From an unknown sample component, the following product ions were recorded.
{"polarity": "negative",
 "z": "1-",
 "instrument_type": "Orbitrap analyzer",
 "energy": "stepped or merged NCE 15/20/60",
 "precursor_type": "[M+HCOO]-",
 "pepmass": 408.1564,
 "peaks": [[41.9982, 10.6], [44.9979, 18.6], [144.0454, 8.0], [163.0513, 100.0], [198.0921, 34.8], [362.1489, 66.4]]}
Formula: C21H21N3O3
Smiles: CC1(C)C=CN2C(=O)C3=CCCN3C(=O)C2CC12Nc1ccccc1C2=O
Name: Austamide
